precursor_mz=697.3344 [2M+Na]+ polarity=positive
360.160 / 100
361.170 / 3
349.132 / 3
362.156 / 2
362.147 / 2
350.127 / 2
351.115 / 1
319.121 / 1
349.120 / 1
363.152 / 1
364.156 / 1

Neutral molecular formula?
C18H27NO3S
MS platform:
Bruker timsTOF Pro 2
Collision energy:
20 eV
Collision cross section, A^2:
261.6
